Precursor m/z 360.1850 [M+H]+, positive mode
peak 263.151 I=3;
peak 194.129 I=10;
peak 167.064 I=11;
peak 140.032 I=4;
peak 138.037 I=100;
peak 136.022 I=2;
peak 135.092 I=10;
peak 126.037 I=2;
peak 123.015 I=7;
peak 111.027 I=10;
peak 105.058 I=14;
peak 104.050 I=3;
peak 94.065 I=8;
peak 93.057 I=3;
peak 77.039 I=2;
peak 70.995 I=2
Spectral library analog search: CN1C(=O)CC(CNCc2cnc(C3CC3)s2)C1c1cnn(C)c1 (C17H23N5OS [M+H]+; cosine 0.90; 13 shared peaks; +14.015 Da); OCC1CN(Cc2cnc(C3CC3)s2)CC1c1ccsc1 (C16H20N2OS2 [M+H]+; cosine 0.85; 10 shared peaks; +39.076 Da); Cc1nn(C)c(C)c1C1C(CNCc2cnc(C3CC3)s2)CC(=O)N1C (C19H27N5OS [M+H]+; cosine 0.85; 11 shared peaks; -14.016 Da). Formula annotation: C18H25N5OS. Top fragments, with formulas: 194.129 C10H16N3O+, 167.064 C8H11N2S+, 138.037 C7H8NS+, 135.092 C8H11N2+, 123.015 C6H5NS+, 105.058 C7H7N+, 104.050 C7H6N+, 94.065 C6H8N+. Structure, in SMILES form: c1(C)c(C2C(CNCc3cnc(C4CC4)s3)CC(=O)N2C)cnn1C. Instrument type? Bruker timsTOF Pro 2. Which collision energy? stepped 20/40/60 eV. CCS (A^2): 187.3.
